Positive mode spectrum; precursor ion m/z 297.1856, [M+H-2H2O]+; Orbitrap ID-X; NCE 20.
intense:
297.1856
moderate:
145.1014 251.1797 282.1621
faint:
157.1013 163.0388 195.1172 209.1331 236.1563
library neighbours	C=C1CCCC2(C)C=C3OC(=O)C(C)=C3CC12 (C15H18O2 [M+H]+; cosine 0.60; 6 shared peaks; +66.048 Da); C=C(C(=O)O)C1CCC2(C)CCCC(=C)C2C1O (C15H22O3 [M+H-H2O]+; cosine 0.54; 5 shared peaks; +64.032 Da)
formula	C20H28O4
fragments	282.1621 C19H22O2+, 251.1797 C19H23+, 145.1014 C11H13+
